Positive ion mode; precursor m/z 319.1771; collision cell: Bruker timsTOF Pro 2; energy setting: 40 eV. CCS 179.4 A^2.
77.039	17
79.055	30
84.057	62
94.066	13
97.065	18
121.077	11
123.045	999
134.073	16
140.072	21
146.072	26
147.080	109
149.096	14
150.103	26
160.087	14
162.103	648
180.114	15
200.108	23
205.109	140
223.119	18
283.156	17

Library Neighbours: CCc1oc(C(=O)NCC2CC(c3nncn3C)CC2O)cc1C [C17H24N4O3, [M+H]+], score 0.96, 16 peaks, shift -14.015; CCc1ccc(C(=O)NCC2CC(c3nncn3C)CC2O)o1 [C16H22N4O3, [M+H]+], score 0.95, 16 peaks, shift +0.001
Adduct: [M+H]+
Candidate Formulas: C16H22N4O3 (+2.0 ppm), C14H19FN8 (-5.8 ppm), C11H22F4N4O2 (+6.1 ppm), C15H26O7 (+6.2 ppm); 23 CHNOPSFCl formulas within 10 ppm
Formula: C16H22N4O3
Rdbe: 8
Smiles: Cc1cc(C(=O)NCC2CC(c3nncn3C)CC2O)oc1C
